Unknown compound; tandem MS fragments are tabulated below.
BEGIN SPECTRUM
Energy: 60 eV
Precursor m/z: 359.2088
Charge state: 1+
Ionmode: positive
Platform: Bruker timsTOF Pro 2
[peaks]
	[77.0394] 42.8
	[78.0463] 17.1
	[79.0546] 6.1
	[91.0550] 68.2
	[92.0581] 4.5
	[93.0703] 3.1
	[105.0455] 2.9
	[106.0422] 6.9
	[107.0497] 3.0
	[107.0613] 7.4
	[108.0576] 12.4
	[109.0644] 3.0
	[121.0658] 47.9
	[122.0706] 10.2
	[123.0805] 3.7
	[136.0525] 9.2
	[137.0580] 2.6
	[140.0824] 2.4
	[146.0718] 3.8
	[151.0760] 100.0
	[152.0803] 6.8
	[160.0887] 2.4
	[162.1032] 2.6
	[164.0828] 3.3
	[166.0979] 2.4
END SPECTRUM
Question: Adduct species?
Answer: [M+H]+
Question: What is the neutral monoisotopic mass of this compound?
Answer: 358.2005
Question: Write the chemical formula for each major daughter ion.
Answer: 151.0760 C9H11O2+; 136.0525 C6H6N3O+; 121.0658 C8H9O+; 108.0576 C5H6N3+; 107.0613 C6H7N2+; 91.0550 C7H7+; 79.0546 C6H7+; 77.0394 C6H5+
Question: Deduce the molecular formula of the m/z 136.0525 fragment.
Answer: C6H6N3O+
Question: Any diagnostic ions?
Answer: 91.0550 = benzyl/tropylium, 77.0394 = phenyl
Question: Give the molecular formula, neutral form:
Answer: C19H26N4O3
Question: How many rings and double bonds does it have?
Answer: 9
Question: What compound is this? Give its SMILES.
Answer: COc1cc(CN2CCC(Nc3cc(C)nc(CO)n3)C2)cc(OC)c1
